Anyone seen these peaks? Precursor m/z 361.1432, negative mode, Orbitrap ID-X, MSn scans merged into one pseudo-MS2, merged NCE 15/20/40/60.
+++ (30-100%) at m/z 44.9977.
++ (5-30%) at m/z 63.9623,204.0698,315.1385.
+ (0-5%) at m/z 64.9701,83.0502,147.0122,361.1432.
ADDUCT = [M+HCOO]-
CANDIDATE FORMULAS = C14H24N2O4S (-2.2 ppm), C16H25ClO4 (+2.7 ppm), C14H21FN2O5 (+4.9 ppm); 24 CHNOPSFCl formulas within 5 ppm
FORMULA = C14H24N2O4S
FRAGMENTS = 315.1385 C14H23N2O4S-; 204.0698 C8H14NO3S-; 147.0122 C5H7O3S-; 63.9623 O2S-
